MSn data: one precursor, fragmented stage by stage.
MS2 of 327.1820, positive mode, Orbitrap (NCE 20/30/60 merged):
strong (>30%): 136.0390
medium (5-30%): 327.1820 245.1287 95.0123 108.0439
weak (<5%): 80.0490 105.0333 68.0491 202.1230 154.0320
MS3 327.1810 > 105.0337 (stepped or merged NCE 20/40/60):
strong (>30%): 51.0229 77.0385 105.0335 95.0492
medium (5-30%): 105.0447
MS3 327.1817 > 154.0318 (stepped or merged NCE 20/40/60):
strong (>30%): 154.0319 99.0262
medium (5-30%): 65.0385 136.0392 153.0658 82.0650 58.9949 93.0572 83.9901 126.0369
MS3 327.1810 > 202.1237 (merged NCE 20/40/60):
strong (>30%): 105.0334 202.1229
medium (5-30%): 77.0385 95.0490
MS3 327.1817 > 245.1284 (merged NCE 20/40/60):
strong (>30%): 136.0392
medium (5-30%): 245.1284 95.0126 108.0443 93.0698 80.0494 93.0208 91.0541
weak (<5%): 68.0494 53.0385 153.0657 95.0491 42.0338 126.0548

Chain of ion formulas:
C18H23N4O2+ -(C11H18N4O)-> C7H5O+
C18H23N4O2+ -(C4H6N2)-> C14H17N2O2+
ADDUCT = [M+H]+
FORMULA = C18H22N4O2
SMILES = COc1ncccc1C(=O)N1C2CCC1CC(n1cc(C)cn1)C2
